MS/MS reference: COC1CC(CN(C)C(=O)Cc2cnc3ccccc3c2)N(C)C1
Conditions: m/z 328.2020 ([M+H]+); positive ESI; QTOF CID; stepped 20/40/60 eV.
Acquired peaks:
over 30%: 128.1074 [C7H14NO+]; 159.1496 [C8H19N2O+]; 170.0604 [C11H8NO+]; 328.2027 [C19H26N3O2+] | 5 to 30%: 81.0577 [C5H7N+]; 94.0658 [C6H8N+]; 96.0814 [C6H10N+]; 115.0546; 142.0657 [C10H8N+] | up to 5%: 80.0501 [C5H6N+]; 82.0656 [C5H8N+]
